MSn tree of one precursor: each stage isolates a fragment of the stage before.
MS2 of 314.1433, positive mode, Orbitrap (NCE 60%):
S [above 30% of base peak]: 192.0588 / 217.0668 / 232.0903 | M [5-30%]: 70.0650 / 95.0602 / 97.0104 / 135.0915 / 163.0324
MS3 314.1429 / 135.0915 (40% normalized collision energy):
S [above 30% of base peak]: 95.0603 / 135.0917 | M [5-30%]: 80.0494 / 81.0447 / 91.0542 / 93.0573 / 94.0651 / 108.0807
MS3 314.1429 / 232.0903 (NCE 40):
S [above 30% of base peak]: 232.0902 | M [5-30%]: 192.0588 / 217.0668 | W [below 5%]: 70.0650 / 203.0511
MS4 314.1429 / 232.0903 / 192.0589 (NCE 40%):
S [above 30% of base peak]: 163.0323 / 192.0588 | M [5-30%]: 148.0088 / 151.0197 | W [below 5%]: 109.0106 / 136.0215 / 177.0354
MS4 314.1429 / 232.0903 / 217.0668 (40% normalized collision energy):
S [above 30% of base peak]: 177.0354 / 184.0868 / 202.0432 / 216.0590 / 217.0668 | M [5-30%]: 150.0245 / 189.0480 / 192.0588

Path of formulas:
C16H20N5S+, minus C8H9N3S gives C8H11N2+
C16H20N5S+, minus C4H6N2 gives C12H14N3S+, minus C3H4 gives C9H10N3S+
C16H20N5S+, minus C4H6N2 gives C12H14N3S+, minus CH3 gives C11H11N3S+
- What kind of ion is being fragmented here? [M+H]+
- What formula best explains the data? C16H19N5S
- Putative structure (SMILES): CCc1cc2c(N3CC(Cn4cc(C)cn4)C3)ncnc2s1
